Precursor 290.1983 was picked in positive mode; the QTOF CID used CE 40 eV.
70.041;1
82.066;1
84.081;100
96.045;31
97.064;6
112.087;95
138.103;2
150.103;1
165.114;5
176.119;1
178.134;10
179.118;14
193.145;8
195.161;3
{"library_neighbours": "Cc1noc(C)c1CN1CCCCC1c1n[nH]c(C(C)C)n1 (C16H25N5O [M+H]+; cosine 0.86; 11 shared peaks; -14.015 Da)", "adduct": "[M+H]+", "formula": "C15H23N5O", "precursor_ion": "C15H24N5O+", "smiles": "Cc1oncc1CN1CCCCC1c1n[nH]c(C(C)C)n1"}
